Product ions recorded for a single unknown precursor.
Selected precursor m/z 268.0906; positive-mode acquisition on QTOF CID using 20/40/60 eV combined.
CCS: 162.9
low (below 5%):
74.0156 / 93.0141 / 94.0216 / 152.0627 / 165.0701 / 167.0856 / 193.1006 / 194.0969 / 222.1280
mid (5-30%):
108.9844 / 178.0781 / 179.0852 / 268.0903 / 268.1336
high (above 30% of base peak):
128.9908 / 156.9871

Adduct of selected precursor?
[M+H-H2O]+
Formula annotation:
C14H17ClFNO2
Any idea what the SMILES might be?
CC(C)(O)C1CCCN1C(=O)c1ccc(F)c(Cl)c1
